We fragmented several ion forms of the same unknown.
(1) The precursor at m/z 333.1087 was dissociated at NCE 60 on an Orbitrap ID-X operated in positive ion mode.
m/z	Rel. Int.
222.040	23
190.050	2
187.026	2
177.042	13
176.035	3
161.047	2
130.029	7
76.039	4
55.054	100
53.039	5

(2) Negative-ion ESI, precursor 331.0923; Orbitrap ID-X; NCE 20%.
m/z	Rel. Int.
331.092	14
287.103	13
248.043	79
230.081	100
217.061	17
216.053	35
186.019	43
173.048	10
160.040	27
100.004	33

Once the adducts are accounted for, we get 332.1014 from 333.1087 as [M+H]+, 332.0996 from 331.0923 as [M-H]-.
Q: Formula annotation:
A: C16H16N2O6
Q: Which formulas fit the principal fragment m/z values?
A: from the [M-H]- precursor, 248.043 C11H8N2O5-, 230.081 C13H12NO3-, 186.019 C10H4NO3-, 160.040 C9H6NO2-, 100.004 C3H2NO3-
Q: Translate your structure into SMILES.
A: O=C(O)CNC(=O)c1c(O)c2ccccc2n(OCC2CC2)c1=O
Q: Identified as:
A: Desidustat
